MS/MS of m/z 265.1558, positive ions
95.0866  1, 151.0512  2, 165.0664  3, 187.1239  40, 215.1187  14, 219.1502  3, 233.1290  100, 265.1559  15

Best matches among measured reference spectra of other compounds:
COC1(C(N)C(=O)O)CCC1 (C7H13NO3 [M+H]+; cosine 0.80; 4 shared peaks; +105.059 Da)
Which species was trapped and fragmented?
[M+H]+
Possible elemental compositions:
C7H20N8OS (+1.7 ppm), C12H25O4P (-2.0 ppm), C13H25ClO3 (-2.6 ppm), C14H20N2O3 (+4.3 ppm), C9H21ClN6O (+7.5 ppm); 12 CHNOPSFCl formulas within 10 ppm
Chemical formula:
C14H20N2O3
Formula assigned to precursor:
C14H21N2O3+
Peak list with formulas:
233.1290 C13H17N2O2+, 215.1187 C13H15N2O+, 187.1239 C12H15N2+, 165.0664 C8H9N2O2+
In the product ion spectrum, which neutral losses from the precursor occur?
CH4O (methanol) to 233.1290
Hydrogen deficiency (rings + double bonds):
6
Structure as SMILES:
C1CN(c2cccc(C(=O)O)n2)CCC(C)(OC)C1
MS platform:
Bruker timsTOF Pro 2
Collision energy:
20 eV
